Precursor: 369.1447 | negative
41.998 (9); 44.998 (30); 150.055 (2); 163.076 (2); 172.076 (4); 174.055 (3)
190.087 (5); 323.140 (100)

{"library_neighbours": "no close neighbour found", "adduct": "[M+HCOO]-", "candidate_formulas": "C13H21N6O2P (+0.4 ppm), C11H21F5N2O3 (-2.3 ppm), C19H20N2O3 (-2.8 ppm), C12H20N8OS (-4.9 ppm); 22 CHNOPSFCl formulas within 5 ppm", "formula": "C19H20N2O3", "diagnostic_ions": "41.998 = cyanate", "groups": "amide; lactam; methoxy; benzene ring", "smiles": "COc1cccc(C(=O)NC2CCC(=O)NC2c2ccccc2)c1", "instrument": "Orbitrap ID-X", "collision_energy": "NCE 15/20/60 merged"}
